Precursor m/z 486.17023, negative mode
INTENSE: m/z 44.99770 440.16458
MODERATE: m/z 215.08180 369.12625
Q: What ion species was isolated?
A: [M+HCOO]-
Q: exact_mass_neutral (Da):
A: 441.1722
Q: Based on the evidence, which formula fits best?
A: C23H27N3O4S
Q: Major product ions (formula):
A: 440.16458 C23H26N3O4S-, 369.12625 C20H21N2O3S-, 215.08180 C12H11N2O2-
Q: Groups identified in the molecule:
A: amide, sulfonamide, benzene ring, piperidine
Q: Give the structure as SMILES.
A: CCNC(=O)C1Cc2ccccc2N1C(=O)c1ccc(S(=O)(=O)N2CCCCC2)cc1
Q: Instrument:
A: Orbitrap ID-X
Q: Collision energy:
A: NCE 20%
